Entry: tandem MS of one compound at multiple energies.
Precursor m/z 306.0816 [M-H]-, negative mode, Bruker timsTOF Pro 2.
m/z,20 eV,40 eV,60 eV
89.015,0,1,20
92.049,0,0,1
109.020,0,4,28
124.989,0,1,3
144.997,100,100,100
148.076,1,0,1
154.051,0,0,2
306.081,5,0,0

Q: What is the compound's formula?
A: C15H15ClFN3O
Q: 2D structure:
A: CCNC(=O)c1ccc(CNc2ncc(Cl)cc2F)cc1
